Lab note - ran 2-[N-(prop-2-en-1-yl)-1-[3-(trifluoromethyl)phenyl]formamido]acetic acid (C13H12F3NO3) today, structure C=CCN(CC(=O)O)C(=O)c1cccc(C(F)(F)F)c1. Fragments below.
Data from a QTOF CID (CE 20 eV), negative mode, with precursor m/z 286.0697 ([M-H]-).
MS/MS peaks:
96.046 [22][C5H6NO-]  145.029 [32]  165.052 [14]  181.034 [14]  182.061 [38][C12H8NO-]  201.041 [7][C9H6F3NO-]  202.068 [100][C12H9FNO-]  214.085 [9][C11H11F3N-]  222.074 [70][C12H10F2NO-]  224.070 [20][C12H9F3N-]  242.081 [52][C12H11F3NO-]  286.071 [43][C13H11F3NO3-]
